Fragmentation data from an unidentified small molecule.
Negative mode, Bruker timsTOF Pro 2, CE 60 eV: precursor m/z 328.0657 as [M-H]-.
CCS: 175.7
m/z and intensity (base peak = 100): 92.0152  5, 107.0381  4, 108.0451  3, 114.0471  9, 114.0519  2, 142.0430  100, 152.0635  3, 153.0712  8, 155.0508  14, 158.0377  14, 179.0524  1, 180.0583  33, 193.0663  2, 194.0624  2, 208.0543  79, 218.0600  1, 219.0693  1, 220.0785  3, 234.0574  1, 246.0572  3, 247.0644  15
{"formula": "C17H15NO4S", "smiles": "COc1ccc(S(=O)(=O)Nc2cccc(O)c2)c2ccccc12"}
